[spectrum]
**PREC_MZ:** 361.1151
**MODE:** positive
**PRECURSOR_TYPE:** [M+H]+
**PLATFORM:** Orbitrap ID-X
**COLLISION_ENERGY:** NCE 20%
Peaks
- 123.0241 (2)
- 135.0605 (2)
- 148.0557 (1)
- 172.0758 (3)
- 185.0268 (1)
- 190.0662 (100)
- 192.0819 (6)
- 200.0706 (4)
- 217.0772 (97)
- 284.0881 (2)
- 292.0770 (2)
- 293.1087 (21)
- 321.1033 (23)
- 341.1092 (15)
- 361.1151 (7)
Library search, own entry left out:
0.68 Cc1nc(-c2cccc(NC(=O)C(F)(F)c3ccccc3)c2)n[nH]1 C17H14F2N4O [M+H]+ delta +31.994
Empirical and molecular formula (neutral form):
C19H15F3N2O2
Give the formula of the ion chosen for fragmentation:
C19H16F3N2O2+
Peak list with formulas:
341.1092 C19H15F2N2O2+; 321.1033 C19H14FN2O2+; 293.1087 C18H14FN2O+; 217.0772 C12H10FN2O+; 200.0706 C12H10NO2+; 192.0819 C11H11FNO+; 190.0662 C11H9FNO+
Structural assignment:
O=C(NCCc1coc(-c2ccc(F)cc2)n1)C(F)(F)c1ccccc1
